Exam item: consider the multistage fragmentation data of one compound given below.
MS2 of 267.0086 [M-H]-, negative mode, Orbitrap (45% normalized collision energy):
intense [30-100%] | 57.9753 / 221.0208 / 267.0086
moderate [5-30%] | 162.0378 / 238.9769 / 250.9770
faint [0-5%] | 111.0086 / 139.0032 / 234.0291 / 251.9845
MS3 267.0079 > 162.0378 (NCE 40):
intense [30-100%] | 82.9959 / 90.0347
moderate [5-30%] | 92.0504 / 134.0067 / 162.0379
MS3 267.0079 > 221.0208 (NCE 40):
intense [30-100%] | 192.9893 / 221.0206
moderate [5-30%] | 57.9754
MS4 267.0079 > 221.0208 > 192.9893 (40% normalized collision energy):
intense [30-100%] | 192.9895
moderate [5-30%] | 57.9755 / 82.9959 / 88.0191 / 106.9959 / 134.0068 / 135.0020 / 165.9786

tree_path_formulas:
C11H11N2S3- -(CH2S)-> C10H9N2S2- -(C2H4)-> C8H5N2S2-
Formula: C11H12N2S3
Smiles: CSc1nc2sc3c(c2c(=S)[nH]1)CCCC3
